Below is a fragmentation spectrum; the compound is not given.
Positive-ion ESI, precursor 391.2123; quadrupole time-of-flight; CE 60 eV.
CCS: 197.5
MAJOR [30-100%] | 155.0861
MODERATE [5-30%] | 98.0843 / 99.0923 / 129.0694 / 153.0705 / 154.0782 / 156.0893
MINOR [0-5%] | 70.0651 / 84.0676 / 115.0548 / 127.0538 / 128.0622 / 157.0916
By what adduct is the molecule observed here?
[M+H]+
Top-ranked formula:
C23H26N4O2
In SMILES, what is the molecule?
CC(C(=O)N1CCN(C)C(c2nc(C3CC3)no2)C1)c1ccc2ccccc2c1
Identity:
1-[3-(3-cyclopropyl-1,2,4-oxadiazol-5-yl)-4-methylpiperazin-1-yl]-2-(naphthalen-2-yl)propan-1-one
